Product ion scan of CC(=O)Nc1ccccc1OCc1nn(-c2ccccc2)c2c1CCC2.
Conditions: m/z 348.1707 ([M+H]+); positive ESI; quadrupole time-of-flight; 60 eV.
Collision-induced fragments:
intense [above 30% of base peak]: 77.039 [C6H5+] 156.082 197.108 [C13H13N2+] 117.058 [C8H7N+] 130.066 170.095 104.050 [C7H6N+] 168.078
moderate [5-30%]: 155.066 128.051 67.055 [C5H7+] 142.066 129.067 182.084 [C12H10N2+] 195.092 [C13H11N2+]
